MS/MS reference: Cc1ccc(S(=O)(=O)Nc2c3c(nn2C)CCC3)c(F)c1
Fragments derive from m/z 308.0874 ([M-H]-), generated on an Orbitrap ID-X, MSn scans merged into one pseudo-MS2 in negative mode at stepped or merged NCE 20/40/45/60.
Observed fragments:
**Small peaks, <5%** 136.0876	144.0818	181.0771	259.0544	288.0810
**Mid-size peaks, 5-30%** 63.9620	89.0396	173.0073	240.1141	245.0389	261.0702
**Big peaks, >30%** 109.0458	235.0545	308.0871
